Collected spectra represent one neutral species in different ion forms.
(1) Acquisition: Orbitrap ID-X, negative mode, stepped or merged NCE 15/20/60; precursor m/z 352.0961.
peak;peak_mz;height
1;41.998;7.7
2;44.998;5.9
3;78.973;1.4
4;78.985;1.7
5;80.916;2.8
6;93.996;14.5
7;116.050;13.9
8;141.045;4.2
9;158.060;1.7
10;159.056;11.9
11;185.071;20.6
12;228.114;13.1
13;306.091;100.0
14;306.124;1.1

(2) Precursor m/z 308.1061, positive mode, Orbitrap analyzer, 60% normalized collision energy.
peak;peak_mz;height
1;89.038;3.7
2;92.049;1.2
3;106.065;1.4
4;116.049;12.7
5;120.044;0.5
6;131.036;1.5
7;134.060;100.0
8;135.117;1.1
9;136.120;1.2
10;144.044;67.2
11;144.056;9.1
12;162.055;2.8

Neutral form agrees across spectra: 307.0979 from 352.0961 as [M+HCOO]-; 307.0988 from 308.1061 as [M+H]+.
{"formula": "C14H17N3O3S", "fragments": "from the [M+H]+ precursor, 116.049 C8H6N+", "smiles": "CS(=O)(=O)N1CCN(C(=O)c2cccc3cc[nH]c23)CC1"}
